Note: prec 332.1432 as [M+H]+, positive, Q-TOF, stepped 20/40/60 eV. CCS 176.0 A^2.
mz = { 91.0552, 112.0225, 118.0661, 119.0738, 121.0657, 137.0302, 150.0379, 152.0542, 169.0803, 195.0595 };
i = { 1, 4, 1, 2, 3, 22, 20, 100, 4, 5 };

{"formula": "C17H21N3O2S", "fragments": "195.0595 C9H11N2OS+, 169.0803 C8H13N2S+, 152.0542 C8H10NS+, 150.0379 C8H8NS+, 137.0302 C7H7NS+", "smiles": "Cc1csc(C(NC(=O)NC(C)c2cccc(O)c2)C2CC2)n1"}
